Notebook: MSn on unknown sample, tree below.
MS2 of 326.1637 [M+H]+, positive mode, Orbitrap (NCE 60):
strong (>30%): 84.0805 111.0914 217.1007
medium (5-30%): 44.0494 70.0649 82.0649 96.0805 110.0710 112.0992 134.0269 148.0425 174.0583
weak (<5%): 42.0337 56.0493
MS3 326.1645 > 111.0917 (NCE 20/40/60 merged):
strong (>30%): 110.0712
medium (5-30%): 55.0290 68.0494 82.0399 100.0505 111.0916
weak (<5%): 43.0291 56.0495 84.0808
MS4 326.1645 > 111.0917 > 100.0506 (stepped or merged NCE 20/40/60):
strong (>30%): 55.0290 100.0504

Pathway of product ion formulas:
C14H24N5O2S+ -(C8H13N3O2S)-> C6H11N2+
Molecular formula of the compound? C14H23N5O2S. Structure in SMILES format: O=S(=O)(NC1CCCN(Cc2nnc3n2CCC3)C1)C1CC1.
